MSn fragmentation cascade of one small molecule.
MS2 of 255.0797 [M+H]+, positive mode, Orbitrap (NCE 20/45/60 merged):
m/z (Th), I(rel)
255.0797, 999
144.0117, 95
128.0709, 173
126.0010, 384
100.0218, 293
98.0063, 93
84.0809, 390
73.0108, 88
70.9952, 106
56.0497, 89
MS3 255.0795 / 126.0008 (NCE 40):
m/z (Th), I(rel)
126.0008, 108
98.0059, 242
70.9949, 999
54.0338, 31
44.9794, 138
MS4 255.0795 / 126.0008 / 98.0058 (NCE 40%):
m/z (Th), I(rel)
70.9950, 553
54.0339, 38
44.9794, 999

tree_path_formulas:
C11H15N2O3S+, minus C6H11NO2 gives C5H4NOS+, minus CO gives C4H4NS+
FORMULA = C11H14N2O3S
SMILES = c1nc(C)c(C(=O)N2CCCCC2C(=O)O)s1
